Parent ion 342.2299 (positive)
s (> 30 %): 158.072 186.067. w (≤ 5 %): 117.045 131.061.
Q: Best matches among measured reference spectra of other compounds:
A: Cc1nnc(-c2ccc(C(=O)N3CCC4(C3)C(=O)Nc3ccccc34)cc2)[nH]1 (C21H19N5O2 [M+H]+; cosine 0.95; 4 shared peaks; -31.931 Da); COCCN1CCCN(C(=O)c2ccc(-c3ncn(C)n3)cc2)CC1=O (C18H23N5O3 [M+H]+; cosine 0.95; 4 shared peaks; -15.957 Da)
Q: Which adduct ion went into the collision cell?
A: [M+H]+
Q: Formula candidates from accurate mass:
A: C11H29ClFN9 (+2.3 ppm), C19H27N5O (+3.1 ppm), C15H32FNO6 (+3.7 ppm), C11H31N7O3S (+5.0 ppm); 16 CHNOPSFCl formulas within 10 ppm
Q: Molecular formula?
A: C19H27N5O
Q: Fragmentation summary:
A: 186.067 C10H8N3O+; 158.072 C9H8N3+
Q: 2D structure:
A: CC(C)CCN1CCN(C(=O)c2ccc(-c3ncn(C)n3)cc2)CC1
Q: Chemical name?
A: 1-[4-(1-methyl-1H-1,2,4-triazol-3-yl)benzoyl]-4-(3-methylbutyl)piperazine
Q: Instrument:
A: Bruker timsTOF Pro 2
Q: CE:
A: 40 eV
Q: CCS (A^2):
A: 196.4
